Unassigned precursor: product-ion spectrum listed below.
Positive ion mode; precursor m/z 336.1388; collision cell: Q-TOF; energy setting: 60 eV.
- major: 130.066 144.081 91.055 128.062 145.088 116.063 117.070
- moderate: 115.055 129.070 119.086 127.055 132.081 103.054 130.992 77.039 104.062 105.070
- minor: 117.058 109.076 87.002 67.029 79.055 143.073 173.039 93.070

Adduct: [M+H]+
Precursor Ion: C16H22N3O3S+
Diagnostic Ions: 91.055 = benzyl/tropylium
Formula: C16H21N3O3S
Smiles: CC(C)n1cnc(S(=O)(=O)N2CCc3ccccc3C2CO)c1
Name: (2-{[1-(propan-2-yl)-1H-imidazol-4-yl]sulfonyl}-1,2,3,4-tetrahydroisoquinolin-1-yl)methanol
